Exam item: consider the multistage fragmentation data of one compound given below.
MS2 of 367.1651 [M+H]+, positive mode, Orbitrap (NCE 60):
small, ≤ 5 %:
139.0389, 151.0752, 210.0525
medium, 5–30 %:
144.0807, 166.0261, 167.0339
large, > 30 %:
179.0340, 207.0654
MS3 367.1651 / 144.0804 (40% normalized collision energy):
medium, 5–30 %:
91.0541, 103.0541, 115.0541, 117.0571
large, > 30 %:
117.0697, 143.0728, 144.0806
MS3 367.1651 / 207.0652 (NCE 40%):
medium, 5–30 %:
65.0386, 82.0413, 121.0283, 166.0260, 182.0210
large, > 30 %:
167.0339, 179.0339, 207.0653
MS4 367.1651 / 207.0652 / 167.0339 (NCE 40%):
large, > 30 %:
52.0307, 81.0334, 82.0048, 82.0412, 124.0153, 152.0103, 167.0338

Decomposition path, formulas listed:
C21H23N2O4+, minus C11H13NO4 gives C10H10N+
C21H23N2O4+, minus C10H12N2 gives C11H11O4+, minus C3H4 gives C8H7O4+
1. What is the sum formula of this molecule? C21H22N2O4
2. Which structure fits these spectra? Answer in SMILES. COc1cc2c(cc1C(=O)NCCc1c[nH]c3ccccc13)OCCCO2
